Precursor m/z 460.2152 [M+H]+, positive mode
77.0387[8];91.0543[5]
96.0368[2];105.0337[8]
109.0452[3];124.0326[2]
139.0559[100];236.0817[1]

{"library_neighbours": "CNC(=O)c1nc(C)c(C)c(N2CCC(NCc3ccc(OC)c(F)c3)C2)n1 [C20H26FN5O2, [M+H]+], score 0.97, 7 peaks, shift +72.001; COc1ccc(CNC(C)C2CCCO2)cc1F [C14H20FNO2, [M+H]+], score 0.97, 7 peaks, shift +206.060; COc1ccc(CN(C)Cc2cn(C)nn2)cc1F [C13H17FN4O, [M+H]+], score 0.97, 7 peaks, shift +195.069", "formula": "C26H26FN5O2", "fragments": "139.0559 C8H8FO+; 105.0337 C7H5O+; 91.0543 C7H7+; 77.0387 C6H5+", "diagnostic_ions": "109.0452 = fluorobenzyl, 91.0543 = benzyl/tropylium, 77.0387 = phenyl", "smiles": "COc1ccc(CN2CCN(C(=O)c3cnc4c(cnn4Cc4ccccc4)c3)CC2)cc1F", "instrument": "Bruker timsTOF Pro 2", "collision_energy": "60 eV", "ccs": "227.6"}
